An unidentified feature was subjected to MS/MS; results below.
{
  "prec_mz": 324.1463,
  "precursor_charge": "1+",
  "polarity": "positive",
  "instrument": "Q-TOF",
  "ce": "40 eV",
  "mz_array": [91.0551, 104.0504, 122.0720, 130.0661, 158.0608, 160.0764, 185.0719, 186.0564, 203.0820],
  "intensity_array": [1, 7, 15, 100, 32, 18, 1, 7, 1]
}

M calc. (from [M+H]+): 324.1463 - 1.0073 = 323.1390 Da
35 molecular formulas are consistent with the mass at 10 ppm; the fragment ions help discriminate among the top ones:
C14H18FN5O3 -1.1 ppm, 100%
C17H17N5O2 +2.5 ppm, 100%
C15H22N3O3P -2.6 ppm, 100%
Tie-break: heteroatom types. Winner C17H17N5O2 (+2.5 ppm, RDBE 12); runner-up C14H18FN5O3 needs more element kinds.
Interpretation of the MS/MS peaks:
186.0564 C11H8NO2+, loss of C6H10N4
160.0764 C10H10NO+, loss of C7H8N4O
158.0608 C10H8NO+, loss of C7H10N4O
130.0661 C9H8N+, loss of C8H10N4O2
122.0720 C6H8N3+, loss of C11H10N2O2
Our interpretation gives N-[(3-cyclopropyl-1H-1,2,4-triazol-5-yl)methyl]-4-methyl-2-phenyl-1,3-oxazole-5-carboxamide (C17H17N5O2): Cc1nc(-c2ccccc2)oc1C(=O)NCc1nc(C2CC2)n[nH]1
